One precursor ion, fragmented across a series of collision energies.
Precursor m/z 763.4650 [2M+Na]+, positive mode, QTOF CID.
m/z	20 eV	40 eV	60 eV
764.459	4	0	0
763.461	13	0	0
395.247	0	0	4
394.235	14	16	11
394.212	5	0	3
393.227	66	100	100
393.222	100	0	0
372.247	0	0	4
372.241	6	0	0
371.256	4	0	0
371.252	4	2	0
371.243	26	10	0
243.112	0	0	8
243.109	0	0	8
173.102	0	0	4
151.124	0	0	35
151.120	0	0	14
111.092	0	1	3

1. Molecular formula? C21H30N4O2
2. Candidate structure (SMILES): CCC(NC(=O)N1CCC(c2ccc(OC)cc2)C1)c1c(C)nn(C)c1C
3. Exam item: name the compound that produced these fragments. 3-(4-methoxyphenyl)-N-[1-(1,3,5-trimethyl-1H-pyrazol-4-yl)propyl]pyrrolidine-1-carboxamide
